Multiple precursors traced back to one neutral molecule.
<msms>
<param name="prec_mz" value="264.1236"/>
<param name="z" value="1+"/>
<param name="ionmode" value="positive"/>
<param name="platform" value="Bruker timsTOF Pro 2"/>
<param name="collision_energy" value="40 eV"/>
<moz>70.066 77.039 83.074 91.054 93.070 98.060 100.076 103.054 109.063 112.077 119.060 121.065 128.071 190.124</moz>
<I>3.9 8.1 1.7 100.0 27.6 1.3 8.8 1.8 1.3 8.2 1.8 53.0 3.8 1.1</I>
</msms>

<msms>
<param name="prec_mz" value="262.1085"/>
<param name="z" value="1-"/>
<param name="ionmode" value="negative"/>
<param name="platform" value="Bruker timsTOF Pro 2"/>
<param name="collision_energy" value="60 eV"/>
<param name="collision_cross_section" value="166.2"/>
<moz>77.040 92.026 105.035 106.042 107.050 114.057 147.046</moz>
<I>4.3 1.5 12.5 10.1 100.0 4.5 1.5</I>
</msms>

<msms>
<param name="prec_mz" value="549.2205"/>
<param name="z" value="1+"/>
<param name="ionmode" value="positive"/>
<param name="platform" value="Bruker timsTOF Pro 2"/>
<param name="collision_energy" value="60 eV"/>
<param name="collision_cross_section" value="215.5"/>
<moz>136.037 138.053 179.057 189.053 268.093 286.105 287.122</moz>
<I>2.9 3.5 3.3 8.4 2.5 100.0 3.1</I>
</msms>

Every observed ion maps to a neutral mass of 263.1163 from 264.1236 as [M+H]+; 263.1158 from 262.1085 as [M-H]-; 263.1156 from 549.2205 as [2M+Na]+.
formula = C14H17NO4
fragments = from the [2M+Na]+ precursor, 286.105 C14H17NNaO4+; 138.053 C5H9NNaO2+
smiles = Cc1ccc(OCC(=O)N2CCCC2C(=O)O)cc1
